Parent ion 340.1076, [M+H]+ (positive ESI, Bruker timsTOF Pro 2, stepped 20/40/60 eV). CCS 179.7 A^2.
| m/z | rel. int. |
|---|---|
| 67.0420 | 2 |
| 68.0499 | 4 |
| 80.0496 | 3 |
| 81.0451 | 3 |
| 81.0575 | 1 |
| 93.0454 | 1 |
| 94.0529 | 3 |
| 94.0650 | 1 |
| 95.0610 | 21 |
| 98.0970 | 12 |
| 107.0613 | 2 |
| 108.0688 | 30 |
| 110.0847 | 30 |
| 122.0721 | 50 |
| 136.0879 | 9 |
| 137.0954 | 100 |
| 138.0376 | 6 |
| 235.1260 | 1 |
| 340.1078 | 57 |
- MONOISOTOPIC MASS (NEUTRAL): 339.1001
- Report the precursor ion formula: C13H18N5O4S+
- Annotated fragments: 136.0879 C7H10N3+, 122.0721 C6H8N3+, 108.0688 C6H8N2+, 95.0610 C5H7N2+, 94.0529 C5H6N2+
- m/z 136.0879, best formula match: C7H10N3+
- Loss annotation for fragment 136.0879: C6H8N2O4S
- What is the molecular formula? C13H17N5O4S
- What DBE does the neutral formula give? 8
- Which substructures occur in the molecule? aniline nitrogen, sulfonamide, pyridine, pyrimidine
- Structural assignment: CN(C)c1ccc(NS(=O)(=O)c2cn(C)c(=O)n(C)c2=O)cn1
- Compound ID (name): N-[6-(dimethylamino)pyridin-3-yl]-1,3-dimethyl-2,4-dioxo-1,2,3,4-tetrahydropyrimidine-5-sulfonamide
